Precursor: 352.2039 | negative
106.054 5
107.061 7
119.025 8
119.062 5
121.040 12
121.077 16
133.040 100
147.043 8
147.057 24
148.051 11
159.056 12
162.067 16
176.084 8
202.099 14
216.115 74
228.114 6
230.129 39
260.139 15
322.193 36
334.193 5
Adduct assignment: [M-H]-
Which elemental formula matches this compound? C21H27N3O2
MS2 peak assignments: 322.193 C20H24N3O-; 230.129 C13H16N3O-; 216.115 C12H14N3O-; 147.057 C8H7N2O-; 133.040 C7H5N2O-
Which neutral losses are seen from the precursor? CH2O (formaldehyde) to 322.193
Connectivity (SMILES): O=C(c1c[nH]nc1C1CCOCC1)N1CCCC(Cc2ccccc2)C1
MS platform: Bruker timsTOF Pro 2
Which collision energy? 60 eV
CCS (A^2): 190.5
